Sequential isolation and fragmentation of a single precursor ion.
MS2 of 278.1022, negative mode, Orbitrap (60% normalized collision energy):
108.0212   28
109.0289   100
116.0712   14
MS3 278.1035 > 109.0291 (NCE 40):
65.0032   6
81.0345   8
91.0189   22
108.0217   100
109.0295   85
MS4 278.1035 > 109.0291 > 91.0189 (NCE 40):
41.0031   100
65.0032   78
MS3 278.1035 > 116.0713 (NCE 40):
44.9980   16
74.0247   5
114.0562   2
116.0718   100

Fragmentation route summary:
C14H16NO5- -(C8H11NO3)-> C6H5O2- -(H2O)-> C6H3O-
C14H16NO5- -(C9H6O3)-> C5H10NO2-
{"adduct": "[M-H]-", "formula": "C14H17NO5", "smiles": "CCCN(CC(=O)O)C(=O)C1COc2ccccc2O1"}
